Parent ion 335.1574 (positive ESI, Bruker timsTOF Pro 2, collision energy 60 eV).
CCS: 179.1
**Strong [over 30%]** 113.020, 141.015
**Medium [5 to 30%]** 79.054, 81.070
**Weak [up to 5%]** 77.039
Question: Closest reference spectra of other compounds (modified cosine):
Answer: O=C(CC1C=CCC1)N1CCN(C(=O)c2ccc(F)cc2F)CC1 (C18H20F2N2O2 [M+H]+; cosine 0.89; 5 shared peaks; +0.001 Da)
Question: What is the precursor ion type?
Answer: [M+H]+
Question: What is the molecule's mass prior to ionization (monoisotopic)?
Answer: 334.1493
Question: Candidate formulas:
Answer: C18H20F2N2O2 (+2.5 ppm), C12H22N4O7 (+3.8 ppm), C12H22F4N2O4 (-4.3 ppm), C11H17F3N8O (+7.1 ppm); 51 CHNOPSFCl formulas within 10 ppm
Question: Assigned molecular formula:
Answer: C18H20F2N2O2
Question: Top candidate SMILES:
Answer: O=C(c1ccc(F)cc1F)N1CCN(C(=O)C2CC=CCC2)CC1
